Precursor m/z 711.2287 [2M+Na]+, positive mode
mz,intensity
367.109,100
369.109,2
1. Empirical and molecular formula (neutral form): C18H20N2O3S
2. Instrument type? Bruker timsTOF Pro 2
3. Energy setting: 40 eV
4. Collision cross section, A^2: 257.1
